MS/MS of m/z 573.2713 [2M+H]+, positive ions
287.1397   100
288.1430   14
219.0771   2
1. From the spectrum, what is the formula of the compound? C16H18N2O3
2. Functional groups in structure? ester, benzene ring, imidazole
3. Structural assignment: Cc1c[nH]c(=O)n1-c1ccc(C(=O)OC2CCCC2)cc1
4. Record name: cyclopentyl 4-(5-methyl-2-oxo-2,3-dihydro-1H-imidazol-1-yl)benzoate
5. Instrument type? Bruker timsTOF Pro 2
6. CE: 20 eV
7. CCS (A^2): 244.8
